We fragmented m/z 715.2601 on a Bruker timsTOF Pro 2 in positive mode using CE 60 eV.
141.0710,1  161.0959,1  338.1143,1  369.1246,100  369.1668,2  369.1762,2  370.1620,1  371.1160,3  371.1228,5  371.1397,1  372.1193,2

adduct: [2M+Na]+
formula: C18H22N2O3S
fragments: 369.1246 C18H22N2NaO3S+
smiles: S(C)(=O)(=O)c1ccc(C(C)Nc2cccc(N(C)C(C)=O)c2)cc1
